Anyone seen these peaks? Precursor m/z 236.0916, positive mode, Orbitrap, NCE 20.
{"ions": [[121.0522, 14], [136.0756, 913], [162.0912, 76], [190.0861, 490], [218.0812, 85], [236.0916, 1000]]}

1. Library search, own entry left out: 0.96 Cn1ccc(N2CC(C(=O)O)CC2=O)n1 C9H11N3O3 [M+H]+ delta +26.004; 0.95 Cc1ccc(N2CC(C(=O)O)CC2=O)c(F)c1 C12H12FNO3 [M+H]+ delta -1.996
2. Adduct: [M+H]+
3. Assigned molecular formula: C12H13NO4
4. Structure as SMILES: COc1ccccc1N1CC(C(=O)O)CC1=O
